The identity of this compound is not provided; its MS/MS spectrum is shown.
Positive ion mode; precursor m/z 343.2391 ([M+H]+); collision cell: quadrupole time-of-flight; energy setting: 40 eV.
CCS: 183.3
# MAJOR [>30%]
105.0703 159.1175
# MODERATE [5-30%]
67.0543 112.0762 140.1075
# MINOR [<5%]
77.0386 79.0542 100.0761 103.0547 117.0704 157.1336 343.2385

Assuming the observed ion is [M+H]+, M is 343.2391 - 1.0073 = 342.2318 Da.
Only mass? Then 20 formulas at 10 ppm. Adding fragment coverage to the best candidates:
C14H30N8S +1.2 ppm, 90%
C21H30N2O2 +3.2 ppm, 99%
C14H27FN8O +7.7 ppm, 99%
C26H30 -8.6 ppm, 90%
Fragment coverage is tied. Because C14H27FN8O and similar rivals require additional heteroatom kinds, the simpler C21H30N2O2 is chosen (+3.2 ppm; RDBE 8).
Taking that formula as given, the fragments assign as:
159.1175 C12H15+, loss of C9H16N2O2
140.1075 C8H14NO+, loss of C13H17NO
112.0762 C6H10NO+, loss of C15H21NO
105.0703 C8H9+, loss of C13H22N2O2
67.0543 C5H7+, loss of C16H24N2O2
Answer: C21H30N2O2, Cc1ccccc1C1(C(=O)NCC2(N3CCOCC3)CC2)CCCC1
